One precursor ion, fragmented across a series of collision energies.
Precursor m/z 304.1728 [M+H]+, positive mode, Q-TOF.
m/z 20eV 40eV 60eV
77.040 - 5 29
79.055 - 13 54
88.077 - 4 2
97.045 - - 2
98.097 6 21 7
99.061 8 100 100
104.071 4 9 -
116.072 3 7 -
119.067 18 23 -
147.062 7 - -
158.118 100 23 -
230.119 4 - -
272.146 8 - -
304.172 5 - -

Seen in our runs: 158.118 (C8H16NO2+) tops the low-energy scan, 99.061 (C6H8F+) tops the high-energy scan.
Give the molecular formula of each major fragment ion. 158.118 C8H16NO2+, 119.067 C6H9F2+, 99.061 C6H8F+, 98.097 C6H12N+
Proposed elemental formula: C15H23F2NO3
Can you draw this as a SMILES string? C1CC(C(=O)N(C2CCC2)C(C)C(=O)OC)CCC1(F)F
